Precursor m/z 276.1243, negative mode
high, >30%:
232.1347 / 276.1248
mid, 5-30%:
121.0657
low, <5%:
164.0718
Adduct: [M-H]-
Neutral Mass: 277.1314
Formula: C15H19NO4
Smiles: COCc1ccc(C(=O)N2CCCC(C(=O)O)C2)cc1
Name: 1-[4-(methoxymethyl)benzoyl]piperidine-3-carboxylic acid
Instrument: Bruker timsTOF Pro 2
Collision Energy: 20/40/60 eV combined
Ccs: 172.2
